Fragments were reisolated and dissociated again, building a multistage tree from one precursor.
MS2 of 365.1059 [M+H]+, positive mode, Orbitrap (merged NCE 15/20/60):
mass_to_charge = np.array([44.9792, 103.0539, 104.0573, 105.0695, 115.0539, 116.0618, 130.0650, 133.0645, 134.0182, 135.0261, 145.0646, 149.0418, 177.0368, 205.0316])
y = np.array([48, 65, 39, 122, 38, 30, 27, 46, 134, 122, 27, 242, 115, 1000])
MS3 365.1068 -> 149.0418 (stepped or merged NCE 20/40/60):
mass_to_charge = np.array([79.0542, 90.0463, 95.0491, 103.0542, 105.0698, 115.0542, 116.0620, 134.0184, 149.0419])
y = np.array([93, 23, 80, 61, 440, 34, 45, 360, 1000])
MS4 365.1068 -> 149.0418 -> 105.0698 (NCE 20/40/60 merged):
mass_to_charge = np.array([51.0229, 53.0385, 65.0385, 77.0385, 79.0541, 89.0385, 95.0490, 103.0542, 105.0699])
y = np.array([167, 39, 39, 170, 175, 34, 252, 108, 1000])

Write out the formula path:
C19H17N4O2S+ -(C10H8N4O2)-> C9H9S+ -(CS)-> C8H9+
Question: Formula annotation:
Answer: C19H16N4O2S
Question: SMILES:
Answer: o1c(=O)cc(CSc2nnnn2-c2ccc(C)cc2)c2ccc(C)cc12
